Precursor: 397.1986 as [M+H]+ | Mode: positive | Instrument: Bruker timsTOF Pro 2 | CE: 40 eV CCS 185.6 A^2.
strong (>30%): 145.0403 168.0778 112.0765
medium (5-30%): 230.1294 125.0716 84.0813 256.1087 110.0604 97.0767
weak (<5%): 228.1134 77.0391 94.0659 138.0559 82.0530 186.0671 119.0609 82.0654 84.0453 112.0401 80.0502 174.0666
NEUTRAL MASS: 396.1910
PRECURSOR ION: C20H25N6O3+
FORMULA: C20H24N6O3
RDBE: 12
SMILES: Cc1noc(CCCNC(=O)N2CCC(c3nc(-c4ccccc4)no3)CC2)n1
